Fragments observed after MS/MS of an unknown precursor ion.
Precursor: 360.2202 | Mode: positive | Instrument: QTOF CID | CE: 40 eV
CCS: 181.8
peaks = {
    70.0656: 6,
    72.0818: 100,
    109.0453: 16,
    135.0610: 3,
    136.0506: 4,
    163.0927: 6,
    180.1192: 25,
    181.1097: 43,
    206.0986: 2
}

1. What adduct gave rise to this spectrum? [M+H]+
2. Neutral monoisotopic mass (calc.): 359.2121
3. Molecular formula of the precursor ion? C19H27FN5O+
4. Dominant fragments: 181.1097 C8H13N4O+, 180.1192 C11H15FN+, 72.0818 C4H10N+
5. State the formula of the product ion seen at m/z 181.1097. C8H13N4O+
6. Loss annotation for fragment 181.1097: C11H14FN
7. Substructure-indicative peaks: 109.0453 = fluorobenzyl, 70.0656 = pyrrolinium (proline/pyrrolidine immonium)
8. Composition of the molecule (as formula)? C19H26FN5O
9. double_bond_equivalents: 9
10. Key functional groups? tertiary amine; urea; benzene ring; pyrrolidine; pyrazole; aryl fluoride
11. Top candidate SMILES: CN(C)CCn1ccc(NC(=O)N2CCCC2Cc2ccc(F)cc2)n1
